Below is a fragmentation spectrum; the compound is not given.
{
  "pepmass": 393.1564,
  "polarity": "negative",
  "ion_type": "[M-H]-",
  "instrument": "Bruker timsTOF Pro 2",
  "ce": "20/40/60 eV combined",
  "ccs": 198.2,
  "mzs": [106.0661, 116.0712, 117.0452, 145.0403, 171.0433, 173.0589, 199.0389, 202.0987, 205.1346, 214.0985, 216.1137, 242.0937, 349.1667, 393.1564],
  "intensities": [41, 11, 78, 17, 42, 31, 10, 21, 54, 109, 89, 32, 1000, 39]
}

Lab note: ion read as [M-H]-, so M = 393.1564 + 1.0073 = 394.1637 Da.
We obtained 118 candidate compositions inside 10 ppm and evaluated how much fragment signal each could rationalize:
C11H20F2N10O4 -0.1 ppm, 100%
C16H23ClN8O2 +1.1 ppm, 100%
C21H22N4O4 -1.1 ppm, 100%
C15H23N8O3P +1.5 ppm, 100%
Equal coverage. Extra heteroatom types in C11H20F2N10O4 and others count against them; C21H22N4O4 stands (-1.1 ppm, RDBE 13).
Peak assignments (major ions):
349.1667 C20H21N4O2-, loss of carbon dioxide (CO2)
242.0937 C13H12N3O2-, loss of C8H9NO2
216.1137 C12H14N3O-, loss of C9H7NO3
214.0985 C12H12N3O-, loss of C9H9NO3
205.1346 C12H17N2O-, loss of C9H4N2O3
117.0452 C7H5N2-, loss of C14H16N2O4
106.0661 C7H8N-, loss of C14H13N3O4
Give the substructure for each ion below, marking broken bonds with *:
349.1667 *c1n[nH]c2ccc(C(=O)N(CCC)CC(=O)Nc3ccccc3C)cc12
216.1137 *CN(CCC)C(=O)c1ccc2[nH]nc(*)c2c1
214.0985 *CN(CCC)C(=O)c1ccc2[nH]nc(*)c2c1
205.1346 *N(CCC)CC(=O)Nc1ccccc1C
Spectrum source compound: CCCN(CC(=O)Nc1ccccc1C)C(=O)c1ccc2[nH]nc(C(=O)O)c2c1, C21H22N4O4.
Exact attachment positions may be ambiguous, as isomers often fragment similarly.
